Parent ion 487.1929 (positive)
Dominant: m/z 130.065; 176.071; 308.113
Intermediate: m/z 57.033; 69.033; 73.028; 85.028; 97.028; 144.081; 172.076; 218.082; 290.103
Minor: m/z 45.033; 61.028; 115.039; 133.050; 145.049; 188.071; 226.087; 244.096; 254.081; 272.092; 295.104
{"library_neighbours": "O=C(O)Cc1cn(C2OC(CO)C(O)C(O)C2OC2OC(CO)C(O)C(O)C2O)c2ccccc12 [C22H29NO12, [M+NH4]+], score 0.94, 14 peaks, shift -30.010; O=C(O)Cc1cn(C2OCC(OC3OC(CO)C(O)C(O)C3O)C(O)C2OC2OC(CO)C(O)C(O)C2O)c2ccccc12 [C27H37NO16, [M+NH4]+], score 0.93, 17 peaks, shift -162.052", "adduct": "[M+NH4]+", "formula": "C21H27NO11", "precursor_ion": "C21H31N2O11+", "fragments": "308.113 C15H18NO6+, 176.071 C10H10NO2+, 130.065 C9H8N+", "class": "Organoheterocyclic compounds > Indoles and derivatives > Indolyl carboxylic acids and derivatives", "smiles": "O=C(O)Cc1cn(C2OCC(O)C(O)C2OC2OC(CO)C(O)C(O)C2O)c2ccccc12", "instrument": "Orbitrap ID-X", "collision_energy": "stepped or merged NCE 15/20/60"}
